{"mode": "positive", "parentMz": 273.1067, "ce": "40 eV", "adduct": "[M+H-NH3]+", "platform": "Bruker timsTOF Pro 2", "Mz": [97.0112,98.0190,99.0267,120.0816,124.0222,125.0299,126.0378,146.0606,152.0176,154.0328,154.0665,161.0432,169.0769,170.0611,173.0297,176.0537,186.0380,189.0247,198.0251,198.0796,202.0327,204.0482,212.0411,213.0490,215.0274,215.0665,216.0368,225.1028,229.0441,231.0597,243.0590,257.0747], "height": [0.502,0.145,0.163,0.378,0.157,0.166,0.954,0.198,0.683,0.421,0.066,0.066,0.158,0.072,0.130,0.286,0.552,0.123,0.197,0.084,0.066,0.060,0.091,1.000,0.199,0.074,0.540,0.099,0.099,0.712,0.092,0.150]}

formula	C15H19N3OS
fragments	231.0597 C12H11N2OS+; 213.0490 C12H9N2S+; 126.0378 C6H8NS+
name	N-[3-(aminomethyl)-5-methylphenyl]-5-(propan-2-yl)-1,3-thiazole-4-carboxamide
smiles	Cc1cc(CN)cc(NC(=O)c2ncsc2C(C)C)c1
